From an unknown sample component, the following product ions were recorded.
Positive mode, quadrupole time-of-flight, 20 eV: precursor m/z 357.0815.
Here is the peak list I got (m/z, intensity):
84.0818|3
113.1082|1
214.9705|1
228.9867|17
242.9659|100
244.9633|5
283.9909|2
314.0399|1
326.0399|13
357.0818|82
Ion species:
[M+H]+
Which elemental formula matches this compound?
C15H21BrN2O3
Resolved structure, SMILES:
CNC1CCN(C(=O)c2cc(OC)c(Br)c(OC)c2)CC1
